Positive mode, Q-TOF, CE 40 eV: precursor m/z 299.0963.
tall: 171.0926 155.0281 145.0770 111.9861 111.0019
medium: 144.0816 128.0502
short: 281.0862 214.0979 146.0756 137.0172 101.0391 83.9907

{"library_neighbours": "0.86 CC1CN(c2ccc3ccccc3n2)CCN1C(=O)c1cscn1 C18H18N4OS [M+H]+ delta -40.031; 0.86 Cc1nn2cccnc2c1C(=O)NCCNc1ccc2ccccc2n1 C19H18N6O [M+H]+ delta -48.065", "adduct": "[M+H]+", "candidate_formulas": "C15H14N4OS (+0.6 ppm), C13H16FN2O3P (+2.6 ppm), C7H10F4N8O (-7.9 ppm); 44 CHNOPSFCl formulas within 10 ppm", "formula": "C15H14N4OS", "fragments": "171.0926 C11H11N2+; 155.0281 C6H7N2OS+; 145.0770 C9H9N2+; 111.9861 C4H2NOS+; 111.0019 C4H3N2S+", "name": "N-{2-[(quinolin-2-yl)amino]ethyl}-1,3-thiazole-4-carboxamide", "smiles": "C(CNc1ccc2ccccc2n1)NC(=O)c1cscn1"}
